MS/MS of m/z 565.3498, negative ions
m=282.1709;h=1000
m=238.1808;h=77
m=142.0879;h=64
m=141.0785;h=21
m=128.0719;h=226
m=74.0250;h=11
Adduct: [2M-H]-
Neutral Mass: 283.1784
Formula: C15H25NO4
Groups: carboxylic acid; amide; piperidine
Smiles: CC1CCCCC1OCC(=O)N1CCC(C(=O)O)CC1
Name: 1-{2-[(2-methylcyclohexyl)oxy]acetyl}piperidine-4-carboxylic acid
Instrument: Bruker timsTOF Pro 2
Collision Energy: 60 eV
Ccs: 248.3
